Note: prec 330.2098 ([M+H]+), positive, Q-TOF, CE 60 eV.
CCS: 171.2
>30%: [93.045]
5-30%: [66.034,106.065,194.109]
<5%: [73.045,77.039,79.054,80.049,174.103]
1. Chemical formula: C18H24FN5
2. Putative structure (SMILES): Cc1cccnc1CN(C)CC1CC(F)CN1Cc1cncnc1
